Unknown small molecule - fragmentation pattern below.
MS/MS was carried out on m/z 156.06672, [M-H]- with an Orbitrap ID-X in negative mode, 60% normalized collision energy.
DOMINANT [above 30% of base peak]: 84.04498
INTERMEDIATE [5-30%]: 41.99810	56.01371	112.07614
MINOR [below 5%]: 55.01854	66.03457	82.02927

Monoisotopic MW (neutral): 157.0739. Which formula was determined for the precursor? C7H10NO3-. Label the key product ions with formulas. 112.07614 C6H10NO-; 84.04498 C4H6NO-; 82.02927 C4H4NO-; 66.03457 C4H4N-; 56.01371 C2H2NO-; 55.01854 C3H3O-; 41.99810 CNO-. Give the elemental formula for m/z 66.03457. C4H4N-. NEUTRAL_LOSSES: CO2 (carbon dioxide) to 112.07614; C3H6O2 (C3H6O2 (methyl acetate or propionic acid)) to 82.02927. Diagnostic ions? 41.99810 = cyanate. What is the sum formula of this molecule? C7H11NO3. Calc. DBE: 3. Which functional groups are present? carboxylic acid, amide. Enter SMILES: CNC(=O)C1(C(=O)O)CCC1. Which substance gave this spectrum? 1-(methylcarbamoyl)cyclobutane-1-carboxylic acid.
